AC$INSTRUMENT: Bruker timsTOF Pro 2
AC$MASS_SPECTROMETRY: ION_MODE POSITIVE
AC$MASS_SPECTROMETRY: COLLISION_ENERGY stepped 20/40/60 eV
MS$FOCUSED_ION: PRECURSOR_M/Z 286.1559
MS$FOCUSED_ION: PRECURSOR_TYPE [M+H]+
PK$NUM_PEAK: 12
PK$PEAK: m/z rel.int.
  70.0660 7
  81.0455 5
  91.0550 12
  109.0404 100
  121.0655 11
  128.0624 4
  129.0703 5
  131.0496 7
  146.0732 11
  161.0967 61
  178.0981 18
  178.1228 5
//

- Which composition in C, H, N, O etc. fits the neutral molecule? C16H19N3O2
- Structural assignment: COc1ccc(C2CCCN2C(=O)c2nc[nH]c2C)cc1
- Compound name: 4-[2-(4-methoxyphenyl)pyrrolidine-1-carbonyl]-5-methyl-1H-imidazole
